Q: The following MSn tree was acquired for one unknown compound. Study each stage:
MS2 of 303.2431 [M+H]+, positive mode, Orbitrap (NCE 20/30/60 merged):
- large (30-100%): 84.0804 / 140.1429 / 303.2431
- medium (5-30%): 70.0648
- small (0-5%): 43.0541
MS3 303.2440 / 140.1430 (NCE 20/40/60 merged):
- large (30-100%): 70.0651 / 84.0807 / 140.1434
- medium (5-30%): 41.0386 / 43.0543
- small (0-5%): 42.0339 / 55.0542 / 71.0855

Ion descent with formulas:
C19H31N2O+, minus C10H13NO gives C9H18N+
{"formula": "C19H30N2O", "smiles": "Cc1cc(C)c(NC(=O)C2CCCN2CCC(C)C)c(C)c1"}
